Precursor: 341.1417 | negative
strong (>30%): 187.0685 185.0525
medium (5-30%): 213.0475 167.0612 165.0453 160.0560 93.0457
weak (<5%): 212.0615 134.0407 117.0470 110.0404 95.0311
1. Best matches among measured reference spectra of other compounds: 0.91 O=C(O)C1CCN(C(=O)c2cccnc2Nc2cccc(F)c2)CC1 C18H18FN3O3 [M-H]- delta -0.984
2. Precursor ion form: [M-H]-
3. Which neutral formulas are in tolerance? C18H19FN4O2 (-0.7 ppm), C15H23ClF4N2 (+1.1 ppm), C15H23ClN4O3 (+9.1 ppm); 52 CHNOPSFCl formulas within 10 ppm
4. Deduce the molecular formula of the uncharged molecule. C18H19FN4O2
5. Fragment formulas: 213.0475 C12H6FN2O-; 212.0615 C12H7FN3-; 187.0685 C11H8FN2-; 185.0525 C11H6FN2-; 167.0612 C11H7N2-; 165.0453 C11H5N2-; 93.0457 C5H5N2-
6. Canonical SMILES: NC(=O)C1CCN(C(=O)c2cccnc2Nc2cccc(F)c2)CC1
7. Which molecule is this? 1-{2-[(3-fluorophenyl)amino]pyridine-3-carbonyl}piperidine-4-carboxamide
8. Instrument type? Bruker timsTOF Pro 2
9. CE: 60 eV
10. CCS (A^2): 176.7
